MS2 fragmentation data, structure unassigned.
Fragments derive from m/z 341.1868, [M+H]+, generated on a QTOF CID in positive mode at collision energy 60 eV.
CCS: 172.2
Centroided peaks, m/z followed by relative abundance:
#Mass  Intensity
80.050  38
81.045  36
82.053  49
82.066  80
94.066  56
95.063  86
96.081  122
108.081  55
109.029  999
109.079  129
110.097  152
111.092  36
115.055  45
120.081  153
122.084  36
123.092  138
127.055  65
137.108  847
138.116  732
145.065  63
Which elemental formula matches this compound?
C20H24N2O3
Proposed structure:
C1C2CCCCN2CCN1C(=O)c1occc1COc1ccccc1
